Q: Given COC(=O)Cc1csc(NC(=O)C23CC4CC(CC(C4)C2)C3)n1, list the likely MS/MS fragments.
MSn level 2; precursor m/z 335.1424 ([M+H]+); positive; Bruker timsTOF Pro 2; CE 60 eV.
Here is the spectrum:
strong (>30%): 135.1174 [C10H15+]
medium (5-30%): 77.0387 79.0543 [C6H7+] 81.0699 [C6H9+] 91.0544 93.0700 [C7H9+] 107.0859 [C8H11+]
weak (<5%): 67.0544
Collision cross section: 183.8
